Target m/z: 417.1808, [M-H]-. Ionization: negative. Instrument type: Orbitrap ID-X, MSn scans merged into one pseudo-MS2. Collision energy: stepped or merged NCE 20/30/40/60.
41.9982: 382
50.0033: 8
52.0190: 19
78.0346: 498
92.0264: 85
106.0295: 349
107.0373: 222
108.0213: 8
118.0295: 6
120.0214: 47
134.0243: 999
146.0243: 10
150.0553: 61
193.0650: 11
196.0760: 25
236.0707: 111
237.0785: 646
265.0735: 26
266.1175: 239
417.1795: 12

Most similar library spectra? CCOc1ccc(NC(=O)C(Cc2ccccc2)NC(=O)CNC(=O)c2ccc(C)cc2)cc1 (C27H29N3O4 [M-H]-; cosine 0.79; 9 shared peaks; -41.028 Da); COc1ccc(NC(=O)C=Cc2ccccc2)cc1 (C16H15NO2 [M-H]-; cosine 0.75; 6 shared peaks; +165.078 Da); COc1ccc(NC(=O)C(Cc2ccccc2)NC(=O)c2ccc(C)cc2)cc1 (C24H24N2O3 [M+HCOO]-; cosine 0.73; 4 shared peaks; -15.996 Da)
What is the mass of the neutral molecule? 418.1893
Which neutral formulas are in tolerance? C20H27ClN6O2 (-0.8 ppm), C25H26N2O4 (-2.8 ppm), C21H30N4OS2 (+4.7 ppm); 67 CHNOPSFCl formulas within 5 ppm
Formula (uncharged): C25H26N2O4
Give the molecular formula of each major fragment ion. 237.0785 C15H11NO2-; 134.0243 C7H4NO2-; 106.0295 C6H4NO-; 78.0346 C5H4N-; 41.9982 CNO-
Any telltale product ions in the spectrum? 41.9982 = cyanate
Structure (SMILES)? CCOc1ccc(NC(=O)C(Cc2ccccc2)NC(=O)c2ccc(OC)cc2)cc1
